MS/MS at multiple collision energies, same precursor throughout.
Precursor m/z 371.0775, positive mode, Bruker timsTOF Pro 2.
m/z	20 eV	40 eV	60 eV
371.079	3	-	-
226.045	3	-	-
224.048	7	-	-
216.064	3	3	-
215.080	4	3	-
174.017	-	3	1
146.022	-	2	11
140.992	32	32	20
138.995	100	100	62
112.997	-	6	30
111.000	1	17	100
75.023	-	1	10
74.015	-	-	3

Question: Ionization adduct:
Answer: [M+H]+
Question: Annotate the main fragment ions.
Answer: 146.022 C6H3F3N+; 138.995 C7H4ClO+
Question: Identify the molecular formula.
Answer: C17H14ClF3N2O2
Question: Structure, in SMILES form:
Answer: c1(F)c(F)ccc(NC(=O)CCCNC(=O)c2ccc(Cl)cc2)c1F
